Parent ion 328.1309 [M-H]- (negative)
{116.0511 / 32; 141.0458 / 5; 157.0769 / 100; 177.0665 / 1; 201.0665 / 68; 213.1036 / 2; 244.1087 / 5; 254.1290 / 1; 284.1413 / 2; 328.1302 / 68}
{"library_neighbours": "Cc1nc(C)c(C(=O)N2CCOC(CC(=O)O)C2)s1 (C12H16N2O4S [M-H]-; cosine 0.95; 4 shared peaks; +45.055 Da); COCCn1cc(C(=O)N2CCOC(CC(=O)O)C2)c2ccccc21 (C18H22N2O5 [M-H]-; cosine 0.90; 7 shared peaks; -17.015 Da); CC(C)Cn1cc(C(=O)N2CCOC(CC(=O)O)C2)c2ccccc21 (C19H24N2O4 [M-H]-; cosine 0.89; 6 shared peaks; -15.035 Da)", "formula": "C17H19N3O4", "fragments": "244.1087 C13H14N3O2-; 157.0769 C10H9N2-; 141.0458 C9H5N2-", "smiles": "Cc1nn(-c2ccccc2)cc1C(=O)N1CCOC(CC(=O)O)C1", "instrument": "Bruker timsTOF Pro 2", "collision_energy": "stepped 20/40/60 eV", "ccs": "179.2"}
